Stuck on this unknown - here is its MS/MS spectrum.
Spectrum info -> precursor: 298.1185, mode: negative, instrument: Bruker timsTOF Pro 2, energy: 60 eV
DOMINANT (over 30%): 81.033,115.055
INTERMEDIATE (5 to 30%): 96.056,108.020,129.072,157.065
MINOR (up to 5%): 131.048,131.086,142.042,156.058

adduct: [M-H]-
neutral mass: 299.1270
formula: C16H17N3O3
rdbe: 10
name: 2-{3-[2-(2-methylphenyl)cyclopropaneamido]-1H-pyrazol-1-yl}acetic acid
smiles: Cc1ccccc1C1CC1C(=O)Nc1ccn(CC(=O)O)n1
